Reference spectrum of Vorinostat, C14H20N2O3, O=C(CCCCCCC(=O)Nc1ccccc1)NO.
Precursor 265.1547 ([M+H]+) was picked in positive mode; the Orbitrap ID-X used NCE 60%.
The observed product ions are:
41.0385 76 C3H5+
43.0177 46 C2H3O+
53.0384 49 C4H5+
55.0176 203 C3H3O+
55.0540 999 C4H7+
67.0539 161 C5H7+
69.0696 268 C5H9+
77.0383 77 C6H5+
79.0539 96 C6H7+
83.0852 194 C6H11+
91.0539 173 C7H7+
92.0492 484 C6H6N+
93.0696 199 C7H9+
94.0649 950 C6H8N+
95.0489 517 C6H7O+
104.0492 89 C7H6N+
105.0444 93
111.0802 45 C7H11O+
120.0442 252 C7H6NO+
121.0645 46 C8H9O+
